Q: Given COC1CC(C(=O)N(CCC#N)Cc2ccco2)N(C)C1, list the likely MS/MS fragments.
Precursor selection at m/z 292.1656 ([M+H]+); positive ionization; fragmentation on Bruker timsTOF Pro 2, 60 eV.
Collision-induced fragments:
67.0433 3 C4H5N+
80.0508 3 C5H6N+
81.0348 18 C5H5O+
82.0663 100 C5H8N+
114.0924 7 C6H12NO+
